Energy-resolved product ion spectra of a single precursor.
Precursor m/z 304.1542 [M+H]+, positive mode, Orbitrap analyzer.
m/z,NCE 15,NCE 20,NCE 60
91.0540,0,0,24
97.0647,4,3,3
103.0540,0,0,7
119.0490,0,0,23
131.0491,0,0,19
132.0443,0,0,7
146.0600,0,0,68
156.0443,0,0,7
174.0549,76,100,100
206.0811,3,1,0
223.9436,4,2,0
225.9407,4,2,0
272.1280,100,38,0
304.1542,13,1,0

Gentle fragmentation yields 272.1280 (C16H18NO3+) as the main ion, while stronger fragmentation makes 174.0549 (C10H8NO2+) the main ion.
Q: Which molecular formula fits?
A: C17H21NO4
Q: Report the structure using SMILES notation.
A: COCc1c(C(=O)NC2(C)CCOCC2)oc2ccccc12
